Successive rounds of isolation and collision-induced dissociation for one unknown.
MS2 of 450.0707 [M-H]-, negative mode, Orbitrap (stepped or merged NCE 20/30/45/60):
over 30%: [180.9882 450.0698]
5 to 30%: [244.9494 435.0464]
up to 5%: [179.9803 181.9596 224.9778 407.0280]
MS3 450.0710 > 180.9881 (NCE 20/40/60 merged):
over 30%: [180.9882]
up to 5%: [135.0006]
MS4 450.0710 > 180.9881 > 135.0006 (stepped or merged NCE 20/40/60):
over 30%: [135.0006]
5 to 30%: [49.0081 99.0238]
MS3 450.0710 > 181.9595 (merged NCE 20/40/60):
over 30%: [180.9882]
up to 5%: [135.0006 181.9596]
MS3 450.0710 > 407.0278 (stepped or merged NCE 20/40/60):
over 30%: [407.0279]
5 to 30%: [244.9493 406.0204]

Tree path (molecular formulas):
C20H21ClN3O3S2- -(C11H15N3O3S)-> C9H6ClS- -(CH2S)-> C8H4Cl-
C20H21ClN3O3S2- -(C2H5N)-> C18H16ClN2O3S2-
{"formula": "C20H22ClN3O3S2", "class": "Piperazines", "smiles": "COc1ccc(NS(=O)(=O)c2sc3ccc(Cl)cc3c2C)cc1N1CCNCC1"}
